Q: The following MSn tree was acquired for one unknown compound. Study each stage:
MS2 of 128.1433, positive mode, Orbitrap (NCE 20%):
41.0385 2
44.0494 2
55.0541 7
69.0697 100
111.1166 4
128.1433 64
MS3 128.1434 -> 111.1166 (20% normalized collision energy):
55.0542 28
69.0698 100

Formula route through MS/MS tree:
C8H18N+ -(H3N)-> C8H15+
Which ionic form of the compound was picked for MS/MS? [M+H-H2O]+. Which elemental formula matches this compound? C8H19NO. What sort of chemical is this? Organic oxygen compounds > Organooxygen compounds > Alcohols and polyols. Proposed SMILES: CC(N)CCCC(C)(C)O.
